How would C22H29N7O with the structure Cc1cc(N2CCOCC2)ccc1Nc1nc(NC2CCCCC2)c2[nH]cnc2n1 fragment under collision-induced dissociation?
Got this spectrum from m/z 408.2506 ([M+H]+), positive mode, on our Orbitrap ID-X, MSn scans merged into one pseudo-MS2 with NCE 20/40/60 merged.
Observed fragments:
major: m/z 408.2507 [C22H30N7O+]	326.1725 [C16H20N7O+]	177.1150 [C11H15NO+]	176.1072 [C11H14NO+]	119.0727 [C8H9N+]	118.0648 [C8H8N+]	91.0539 [C7H7+]	65.0383 [C5H5+]
moderate: m/z 311.1494 [C15H17N7O+]	132.0806 [C9H10N+]	109.0645	55.0542 [C4H7+]
